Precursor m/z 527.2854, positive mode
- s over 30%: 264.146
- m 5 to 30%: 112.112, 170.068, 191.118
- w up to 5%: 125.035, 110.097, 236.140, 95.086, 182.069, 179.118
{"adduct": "[2M+H]+", "formula": "C12H17N5O2", "rdbe": "7", "smiles": "NC(=O)Cn1cc(C(=O)NCC2(C3CC3)CC2)nn1", "name": "N-({[1,1'-bi(cyclopropane)]-1-yl}methyl)-1-(carbamoylmethyl)-1H-1,2,3-triazole-4-carboxamide", "instrument": "Bruker timsTOF Pro 2", "collision_energy": "20 eV", "ccs": "233.5"}
